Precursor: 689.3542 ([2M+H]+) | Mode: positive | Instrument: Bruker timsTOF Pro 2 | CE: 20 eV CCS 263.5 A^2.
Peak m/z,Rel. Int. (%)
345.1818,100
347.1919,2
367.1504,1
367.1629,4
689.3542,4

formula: C19H24N2O4
fragments: 345.1818 C19H25N2O4+
rdbe: 9
